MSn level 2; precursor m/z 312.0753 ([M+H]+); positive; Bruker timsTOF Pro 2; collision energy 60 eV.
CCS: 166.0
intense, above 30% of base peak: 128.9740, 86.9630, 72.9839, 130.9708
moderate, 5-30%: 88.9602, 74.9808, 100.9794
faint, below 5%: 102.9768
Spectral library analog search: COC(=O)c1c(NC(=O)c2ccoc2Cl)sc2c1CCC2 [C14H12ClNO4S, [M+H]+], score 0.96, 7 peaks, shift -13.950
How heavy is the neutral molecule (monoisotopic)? 311.0673
Molecular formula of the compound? C13H14ClN3O4
RDBE: 8
Can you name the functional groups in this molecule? amide, imide, urea, piperazine, furan, aryl chloride
Please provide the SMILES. c1cc(C(=O)N2CCN3C(=O)N(CC)C(=O)C3C2)c(Cl)o1
